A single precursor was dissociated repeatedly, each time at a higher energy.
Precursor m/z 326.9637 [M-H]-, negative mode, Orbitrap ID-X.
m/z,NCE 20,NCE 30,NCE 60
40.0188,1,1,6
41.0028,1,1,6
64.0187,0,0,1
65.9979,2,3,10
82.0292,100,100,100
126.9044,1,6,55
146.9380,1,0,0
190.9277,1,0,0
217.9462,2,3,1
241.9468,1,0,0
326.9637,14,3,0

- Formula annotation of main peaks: 126.9044 I-; 82.0292 C4H4NO-; 65.9979 C3NO-
- What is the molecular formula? C11H9IN2O2
- Which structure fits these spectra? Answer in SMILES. Cc1oncc1C(=O)Nc1ccc(I)cc1
